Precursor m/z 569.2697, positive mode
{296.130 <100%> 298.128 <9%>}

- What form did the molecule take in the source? [2M+Na]+
- Which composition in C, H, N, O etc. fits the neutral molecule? C13H23NO3S
- how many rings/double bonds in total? 3
- Which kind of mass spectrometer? Bruker timsTOF Pro 2
- Which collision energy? 20 eV
- CCS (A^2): 237.7
